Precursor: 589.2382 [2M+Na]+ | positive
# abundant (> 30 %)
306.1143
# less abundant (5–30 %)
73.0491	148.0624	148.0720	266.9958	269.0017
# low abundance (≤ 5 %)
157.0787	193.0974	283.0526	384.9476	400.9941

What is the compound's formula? C14H21NO3S
Which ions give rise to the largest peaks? 306.1143 C14H21NNaO3S+
Total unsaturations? 5
Assigned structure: COc1ccccc1S(=O)(=O)NC1CCC(C)CC1
Instrument: Bruker timsTOF Pro 2
Energy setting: 60 eV
Collision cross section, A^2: 251.3
